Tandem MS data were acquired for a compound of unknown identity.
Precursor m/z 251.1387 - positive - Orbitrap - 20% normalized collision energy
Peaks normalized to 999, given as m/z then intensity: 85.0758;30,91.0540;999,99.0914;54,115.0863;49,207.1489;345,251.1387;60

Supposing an [M+H]+ ion, M works out to 251.1387 - 1.0073 = 250.1314 Da.
Against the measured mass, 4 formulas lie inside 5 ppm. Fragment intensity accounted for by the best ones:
C11H20F2N2S -0.4 ppm, 6%
C13H18N2O3 -1.3 ppm, 100%
C8H19ClN6O +2.1 ppm, 9%
C7H19N6O2P +2.9 ppm, 9%
Fragment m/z 207.1489 (C12H19N2O+) is derivable from C13H18N2O3 only; C8H19ClN6O lacks the atoms for it.
Formula C13H18N2O3 matches the most product ion signal (-1.3 ppm, 6 rings plus double bonds).
Can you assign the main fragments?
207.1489 C12H19N2O+, loss of carbon dioxide (CO2)
115.0863 C5H11N2O+, loss of C8H8O2
99.0914 C5H11N2+, loss of C8H8O3
91.0540 C7H7+, loss of C6H12N2O3; benzyl/tropylium
85.0758 C4H9N2+, loss of C9H10O3
The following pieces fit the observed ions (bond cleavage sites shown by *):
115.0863 *N1CCNCC1CO
99.0914 *CC1CNCCN1*
91.0540 *Cc1ccccc1
85.0758 *C1CNCCN1*
Annotation: O=C(OCc1ccccc1)N1CCNCC1CO, C13H18N2O3
